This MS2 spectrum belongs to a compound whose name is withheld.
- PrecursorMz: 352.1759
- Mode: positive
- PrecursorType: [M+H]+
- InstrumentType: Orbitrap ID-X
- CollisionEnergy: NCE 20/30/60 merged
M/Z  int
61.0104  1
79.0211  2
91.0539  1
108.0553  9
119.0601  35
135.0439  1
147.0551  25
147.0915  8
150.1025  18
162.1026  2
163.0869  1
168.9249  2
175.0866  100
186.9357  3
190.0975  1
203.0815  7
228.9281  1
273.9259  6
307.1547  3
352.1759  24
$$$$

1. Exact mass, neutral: 351.1695
2. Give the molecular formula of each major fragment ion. 175.0866 C10H11N2O+; 147.0551 C8H7N2O+; 119.0601 C7H7N2+
3. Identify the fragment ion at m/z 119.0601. C7H7N2+
4. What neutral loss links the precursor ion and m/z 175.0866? C9H11N3O
5. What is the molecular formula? C19H21N5O2
6. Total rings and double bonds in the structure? 12
7. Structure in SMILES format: CCn1c(=O)n(CC(=O)Nc2cnc(CC3CC3)nc2)c2ccccc21
